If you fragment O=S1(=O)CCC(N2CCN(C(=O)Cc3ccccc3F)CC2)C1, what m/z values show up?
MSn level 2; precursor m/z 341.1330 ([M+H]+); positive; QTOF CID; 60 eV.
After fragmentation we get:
70.0654 2 C4H8N+
83.0290 13
83.0605 2 C4H7N2+
84.0682 4 C4H8N2+
85.0761 2 C4H9N2+
87.0919 8 C4H11N2+
97.0762 2 C5H9N2+
109.0451 100 C7H6F+
125.1076 10 C7H13N2+
162.0593 4 C6H12NO2S+
CCS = 178.1
